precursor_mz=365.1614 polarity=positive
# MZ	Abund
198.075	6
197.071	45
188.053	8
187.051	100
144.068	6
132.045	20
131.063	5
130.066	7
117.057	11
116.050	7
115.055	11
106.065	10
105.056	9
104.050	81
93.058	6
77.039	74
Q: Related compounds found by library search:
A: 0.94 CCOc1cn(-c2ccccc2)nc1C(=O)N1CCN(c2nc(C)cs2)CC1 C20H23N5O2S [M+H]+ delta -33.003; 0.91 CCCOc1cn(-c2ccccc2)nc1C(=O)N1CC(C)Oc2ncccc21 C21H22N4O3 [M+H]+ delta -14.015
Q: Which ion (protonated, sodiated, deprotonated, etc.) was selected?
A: [M+H]+
Q: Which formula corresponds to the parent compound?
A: C20H20N4O3
Q: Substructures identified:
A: amide, benzene ring, pyridine, pyrazole
Q: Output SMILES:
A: CCOc1cn(-c2ccccc2)nc1C(=O)N1CCOc2ncc(C)cc21
Q: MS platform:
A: Bruker timsTOF Pro 2
Q: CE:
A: 60 eV
Q: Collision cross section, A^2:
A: 194.2
